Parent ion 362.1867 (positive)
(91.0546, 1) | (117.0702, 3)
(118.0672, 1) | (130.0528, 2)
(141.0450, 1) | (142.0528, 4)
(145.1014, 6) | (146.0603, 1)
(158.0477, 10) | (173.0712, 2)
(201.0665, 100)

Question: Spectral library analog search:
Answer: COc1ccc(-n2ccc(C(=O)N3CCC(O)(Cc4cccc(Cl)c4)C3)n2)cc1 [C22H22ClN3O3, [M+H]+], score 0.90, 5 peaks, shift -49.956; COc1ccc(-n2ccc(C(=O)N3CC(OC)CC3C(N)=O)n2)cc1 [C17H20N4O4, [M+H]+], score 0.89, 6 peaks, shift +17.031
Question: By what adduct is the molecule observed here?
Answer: [M+H]+
Question: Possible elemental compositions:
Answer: C22H23N3O2 (+1.1 ppm), C19H27ClF3N (+2.8 ppm), C16H25F2N3O4 (-5.2 ppm), C11H29ClFN7OS (-9.0 ppm); 57 CHNOPSFCl formulas within 10 ppm
Question: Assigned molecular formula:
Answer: C22H23N3O2
Question: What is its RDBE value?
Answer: 13
Question: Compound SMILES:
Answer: COc1ccc(-n2ccc(C(=O)NCC3(C)Cc4ccccc4C3)n2)cc1
Question: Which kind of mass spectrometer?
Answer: Bruker timsTOF Pro 2
Question: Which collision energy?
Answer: 40 eV
Question: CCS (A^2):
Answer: 191.5
